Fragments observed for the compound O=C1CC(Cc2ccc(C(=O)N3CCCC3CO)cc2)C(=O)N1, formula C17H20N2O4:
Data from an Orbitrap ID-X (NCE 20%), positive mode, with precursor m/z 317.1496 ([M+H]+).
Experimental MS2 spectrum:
strong (>30%): 84.0807 [C5H10N+] 216.0655 [C12H10NO3+] 317.1496 [C17H21N2O4+]
weak (<5%): 299.1390 [C17H19N2O3+]
